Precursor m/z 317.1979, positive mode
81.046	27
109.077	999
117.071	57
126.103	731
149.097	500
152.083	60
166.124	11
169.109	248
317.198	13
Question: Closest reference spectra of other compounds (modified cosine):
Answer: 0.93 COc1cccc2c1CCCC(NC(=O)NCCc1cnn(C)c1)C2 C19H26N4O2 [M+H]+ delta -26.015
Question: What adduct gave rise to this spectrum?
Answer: [M+H]+
Question: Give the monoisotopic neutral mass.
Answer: 316.1899
Question: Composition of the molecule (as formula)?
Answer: C17H24N4O2
Question: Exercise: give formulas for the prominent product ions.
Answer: 169.109 C7H13N4O+, 152.083 C7H10N3O+, 149.097 C10H13O+, 126.103 C6H12N3+, 109.077 C6H9N2+
Question: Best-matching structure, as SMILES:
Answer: CCn1ccc(CNC(=O)NC(C)(COC)c2ccccc2)n1
Question: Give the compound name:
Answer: 3-[(1-ethyl-1H-pyrazol-3-yl)methyl]-1-(1-methoxy-2-phenylpropan-2-yl)urea
Question: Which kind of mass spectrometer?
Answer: Bruker timsTOF Pro 2
Question: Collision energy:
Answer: 20 eV
Question: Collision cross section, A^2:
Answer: 174.5
